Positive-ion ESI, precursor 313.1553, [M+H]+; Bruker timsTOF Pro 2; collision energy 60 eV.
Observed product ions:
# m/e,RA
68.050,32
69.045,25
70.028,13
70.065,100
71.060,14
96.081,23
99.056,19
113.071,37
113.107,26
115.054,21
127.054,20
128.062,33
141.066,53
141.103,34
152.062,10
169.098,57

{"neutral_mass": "312.1474", "precursor_ion": "C18H21N2O3+", "fragments": "169.098 C8H13N2O2+, 141.066 C6H9N2O2+, 70.065 C4H8N+", "formula": "C18H20N2O3", "smiles": "CCN1CCN(CCOc2ccc3ccccc3c2)C(=O)C1=O"}
